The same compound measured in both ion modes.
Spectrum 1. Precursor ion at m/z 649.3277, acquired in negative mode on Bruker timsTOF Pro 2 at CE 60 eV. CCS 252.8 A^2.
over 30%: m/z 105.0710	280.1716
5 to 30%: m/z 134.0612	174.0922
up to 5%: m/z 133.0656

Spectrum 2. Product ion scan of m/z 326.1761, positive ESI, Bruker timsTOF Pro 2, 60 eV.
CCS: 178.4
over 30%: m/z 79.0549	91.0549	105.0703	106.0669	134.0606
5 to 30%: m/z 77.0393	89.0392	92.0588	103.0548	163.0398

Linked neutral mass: 325.1675 from 649.3277 as [2M-H]-; 325.1688 from 326.1761 as [M+H]+
1. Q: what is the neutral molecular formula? C20H23NO3
2. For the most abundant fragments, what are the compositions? from the [2M-H]- precursor, 280.1716 C19H22NO-; 174.0922 C11H12NO-; 134.0612 C8H8NO-; 105.0710 C8H9-
3. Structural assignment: Cc1ccccc1CC(C)(C)NC(=O)c1cccc(CC(=O)O)c1
